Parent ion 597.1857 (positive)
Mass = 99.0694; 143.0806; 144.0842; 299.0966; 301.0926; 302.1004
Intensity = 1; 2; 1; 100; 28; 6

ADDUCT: [2M+H]+
NEUTRAL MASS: 298.0884
FORMULA: C14H16ClFN2O2
GROUPS: amide; lactam; benzene ring; aryl fluoride; aryl chloride
SMILES: CC(NC(=O)C1CCCC(=O)N1)c1cc(Cl)ccc1F
NAME: (2R)-N-[(1R)-1-(5-chloro-2-fluorophenyl)ethyl]-6-oxopiperidine-2-carboxamide
INSTRUMENT: Bruker timsTOF Pro 2
COLLISION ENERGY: 20 eV
CCS: 226.8
